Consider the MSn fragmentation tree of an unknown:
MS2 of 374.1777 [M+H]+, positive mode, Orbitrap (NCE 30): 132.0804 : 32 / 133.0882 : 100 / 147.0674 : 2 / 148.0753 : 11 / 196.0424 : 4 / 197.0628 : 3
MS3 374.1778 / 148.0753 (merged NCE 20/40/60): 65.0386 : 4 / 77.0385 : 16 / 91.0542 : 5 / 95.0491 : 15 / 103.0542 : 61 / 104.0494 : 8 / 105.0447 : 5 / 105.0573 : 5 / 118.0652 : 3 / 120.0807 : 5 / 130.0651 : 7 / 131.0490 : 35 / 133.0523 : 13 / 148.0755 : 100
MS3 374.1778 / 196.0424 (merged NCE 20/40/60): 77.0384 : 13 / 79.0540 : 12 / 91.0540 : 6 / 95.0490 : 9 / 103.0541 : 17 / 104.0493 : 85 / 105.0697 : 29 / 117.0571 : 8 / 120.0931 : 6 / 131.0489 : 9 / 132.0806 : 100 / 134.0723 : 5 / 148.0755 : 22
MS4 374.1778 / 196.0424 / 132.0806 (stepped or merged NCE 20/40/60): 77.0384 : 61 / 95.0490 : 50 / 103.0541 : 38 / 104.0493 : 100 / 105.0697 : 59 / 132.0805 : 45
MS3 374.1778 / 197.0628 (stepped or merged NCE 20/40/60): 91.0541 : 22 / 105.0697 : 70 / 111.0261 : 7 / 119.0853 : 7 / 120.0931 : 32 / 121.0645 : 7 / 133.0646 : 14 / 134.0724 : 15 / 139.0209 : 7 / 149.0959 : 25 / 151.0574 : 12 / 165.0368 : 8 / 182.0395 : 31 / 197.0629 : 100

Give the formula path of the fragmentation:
C21H28NO3S+, minus C12H18O gives C9H10NO2S+, minus O2S gives C9H10N+
C21H28NO3S+, minus C11H15NO gives C10H13O2S+
Question: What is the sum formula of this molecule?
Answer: C21H27NO3S
Question: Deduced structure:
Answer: C(C)(C)c1cc(S(=O)(=O)N2CCCc3ccccc32)c(OCC)cc1C
